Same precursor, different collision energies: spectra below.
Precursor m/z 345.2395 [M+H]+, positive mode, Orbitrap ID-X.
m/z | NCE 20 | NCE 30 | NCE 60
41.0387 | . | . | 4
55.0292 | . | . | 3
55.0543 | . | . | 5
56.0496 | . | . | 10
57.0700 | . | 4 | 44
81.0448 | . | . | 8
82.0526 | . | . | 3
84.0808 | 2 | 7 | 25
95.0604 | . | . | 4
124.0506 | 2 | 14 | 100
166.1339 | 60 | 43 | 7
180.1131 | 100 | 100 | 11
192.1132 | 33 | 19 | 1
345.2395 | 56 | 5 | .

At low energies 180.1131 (C9H14N3O+) dominates the spectrum; 124.0506 (C5H6N3O+) does so at high energies.
{"fragments": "192.1132 C10H14N3O+, 180.1131 C9H14N3O+, 166.1339 C9H16N3+, 124.0506 C5H6N3O+, 84.0808 C5H10N+, 57.0700 C4H9+, 56.0496 C3H6N+", "formula": "C18H28N6O", "smiles": "Cc1c(NC(=O)N2CCC(c3ccnn3C)CC2)cnn1CC(C)C"}
